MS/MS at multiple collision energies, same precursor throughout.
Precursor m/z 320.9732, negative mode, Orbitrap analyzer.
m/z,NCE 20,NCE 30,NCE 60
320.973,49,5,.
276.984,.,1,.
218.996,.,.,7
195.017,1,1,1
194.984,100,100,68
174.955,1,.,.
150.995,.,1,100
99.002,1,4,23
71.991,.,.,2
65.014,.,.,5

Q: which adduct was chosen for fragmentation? [M-H]-. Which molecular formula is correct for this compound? C13H7ClN2O4S. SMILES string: O=C(Nc1nccs1)c1c(O)c2cc(Cl)ccc2oc1=O.
